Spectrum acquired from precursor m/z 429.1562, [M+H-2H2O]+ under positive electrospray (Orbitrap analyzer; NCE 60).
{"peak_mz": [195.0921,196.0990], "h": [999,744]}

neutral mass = 464.1696
candidate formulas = C24H24N4O6 (+1.0 ppm), C12H31Cl2N10O3P (+1.1 ppm), C19H33ClF4N2S2 (-2.0 ppm), C20H31F2N2O4PS (-2.1 ppm); 138 CHNOPSFCl formulas within 5 ppm
formula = C24H24N4O6
precursor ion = C24H21N4O4+
fragments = 196.0990 C13H12N2+; 195.0921 C13H11N2+
class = Organic acids and derivatives > Carboxylic acids and derivatives > Amino acids, peptides, and analogues
smiles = COC(=O)C(CC1(O)c2ccccc2N2C(=O)C(C)(C)N(O)C21)n1cnc2ccccc2c1=O
name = Tryptoquivaline R
